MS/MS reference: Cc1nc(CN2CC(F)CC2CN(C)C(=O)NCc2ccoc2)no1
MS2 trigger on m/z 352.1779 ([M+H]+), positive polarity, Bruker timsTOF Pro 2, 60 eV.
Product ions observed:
strong (>30%): 81.0341 [C5H5O+] 94.0656 [C6H8N+] 102.0718 [C5H9FN+] 114.0717 [C6H9FN+] 156.0938 [C7H11FN3+]
medium (5-30%): 80.0502 82.0656 [C5H8N+] 88.0561 [C4H7FN+] 107.0608 [C6H7N2+] 112.0563 [C6H7FN+] 116.0875 [C6H11FN+] 127.0669 [C6H8FN2+]
